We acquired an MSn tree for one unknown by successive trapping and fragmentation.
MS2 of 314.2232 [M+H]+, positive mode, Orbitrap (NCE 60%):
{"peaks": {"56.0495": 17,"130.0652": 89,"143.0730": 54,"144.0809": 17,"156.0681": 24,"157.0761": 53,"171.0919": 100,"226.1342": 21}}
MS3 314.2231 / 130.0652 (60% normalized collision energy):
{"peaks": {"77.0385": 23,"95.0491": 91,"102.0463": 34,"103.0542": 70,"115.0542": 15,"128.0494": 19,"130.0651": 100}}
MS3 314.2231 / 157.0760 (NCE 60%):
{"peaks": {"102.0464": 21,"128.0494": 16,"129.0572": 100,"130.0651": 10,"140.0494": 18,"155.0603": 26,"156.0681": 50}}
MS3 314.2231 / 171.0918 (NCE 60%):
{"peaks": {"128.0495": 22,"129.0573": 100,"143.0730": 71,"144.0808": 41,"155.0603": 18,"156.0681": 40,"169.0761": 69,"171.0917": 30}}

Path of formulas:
C19H28N3O+, minus C10H20N2O gives C9H8N+
C19H28N3O+, minus C9H19NO gives C10H9N2+
C19H28N3O+, minus C8H17NO gives C11H11N2+
formula: C19H27N3O
smiles: CC(C)(C)C(O)CN1CCN(c2ccnc3ccccc23)CC1
